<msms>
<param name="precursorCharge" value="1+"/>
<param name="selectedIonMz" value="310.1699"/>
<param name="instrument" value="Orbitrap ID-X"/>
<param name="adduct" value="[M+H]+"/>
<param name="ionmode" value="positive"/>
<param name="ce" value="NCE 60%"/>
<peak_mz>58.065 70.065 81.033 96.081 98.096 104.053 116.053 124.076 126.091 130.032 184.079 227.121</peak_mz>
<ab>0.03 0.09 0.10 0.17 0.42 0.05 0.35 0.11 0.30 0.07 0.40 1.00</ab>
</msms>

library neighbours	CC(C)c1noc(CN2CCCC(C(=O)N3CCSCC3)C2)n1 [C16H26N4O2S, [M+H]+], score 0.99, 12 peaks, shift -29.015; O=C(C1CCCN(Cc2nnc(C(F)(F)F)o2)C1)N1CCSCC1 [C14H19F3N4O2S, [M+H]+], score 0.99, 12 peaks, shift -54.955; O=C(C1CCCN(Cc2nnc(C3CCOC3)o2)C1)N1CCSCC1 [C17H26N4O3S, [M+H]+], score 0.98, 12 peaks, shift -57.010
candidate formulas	C14H23N5OS (+0.9 ppm), C13H25ClFN3O2 (+2.2 ppm), C12H25FN3O3P (+2.8 ppm); 12 CHNOPSFCl formulas within 5 ppm
formula	C14H23N5OS
smiles	Cn1ncnc1CN1CCCC(C(=O)N2CCSCC2)C1
